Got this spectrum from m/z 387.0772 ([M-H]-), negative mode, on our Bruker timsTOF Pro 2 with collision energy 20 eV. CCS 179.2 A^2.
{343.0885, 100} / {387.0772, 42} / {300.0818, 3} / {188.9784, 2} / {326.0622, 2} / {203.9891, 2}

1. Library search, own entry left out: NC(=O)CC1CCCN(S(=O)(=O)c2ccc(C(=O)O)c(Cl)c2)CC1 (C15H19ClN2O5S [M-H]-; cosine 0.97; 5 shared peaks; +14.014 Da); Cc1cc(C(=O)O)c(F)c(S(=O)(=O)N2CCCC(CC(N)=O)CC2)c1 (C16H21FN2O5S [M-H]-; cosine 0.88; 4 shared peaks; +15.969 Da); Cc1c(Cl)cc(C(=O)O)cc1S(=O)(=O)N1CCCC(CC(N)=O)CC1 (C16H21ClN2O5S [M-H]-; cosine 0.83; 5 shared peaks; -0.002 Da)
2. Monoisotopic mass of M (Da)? 388.0860
3. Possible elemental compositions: C16H21ClN2O5S (-3.8 ppm), C16H17N6O2PS (-6.8 ppm), C12H19F6O5P (-7.6 ppm); 188 CHNOPSFCl formulas within 10 ppm
4. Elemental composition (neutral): C16H21ClN2O5S
5. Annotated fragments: 343.0885 C15H20ClN2O3S-
6. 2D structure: Cc1c(C(=O)O)cc(Cl)cc1S(=O)(=O)N1CCCC(CC(N)=O)CC1
7. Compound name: 3-{[4-(carbamoylmethyl)azepan-1-yl]sulfonyl}-5-chloro-2-methylbenzoic acid
